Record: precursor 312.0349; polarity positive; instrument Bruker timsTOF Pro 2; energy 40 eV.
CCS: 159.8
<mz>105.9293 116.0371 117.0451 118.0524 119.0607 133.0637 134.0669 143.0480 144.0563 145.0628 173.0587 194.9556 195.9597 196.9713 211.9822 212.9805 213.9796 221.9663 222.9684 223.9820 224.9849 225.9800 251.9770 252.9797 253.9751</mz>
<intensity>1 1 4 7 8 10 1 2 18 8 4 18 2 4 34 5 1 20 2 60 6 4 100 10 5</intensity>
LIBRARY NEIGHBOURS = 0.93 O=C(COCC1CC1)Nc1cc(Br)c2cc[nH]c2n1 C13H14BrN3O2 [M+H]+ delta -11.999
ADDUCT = [M+H]+
FORMULA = C12H14BrN3O2
FRAGMENTS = 251.9770 C9H7BrN3O+; 223.9820 C8H7BrN3+; 221.9663 C8H5BrN3+; 211.9822 C7H7BrN3+; 194.9556 C7H4BrN2+; 144.0563 C8H6N3+; 119.0607 C7H7N2+; 118.0524 C7H6N2+
SMILES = CC(C)OCC(=O)Nc1ncc2[nH]ccc2c1Br
NAME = N-{4-bromo-1H-pyrrolo[2,3-c]pyridin-5-yl}-2-(propan-2-yloxy)acetamide
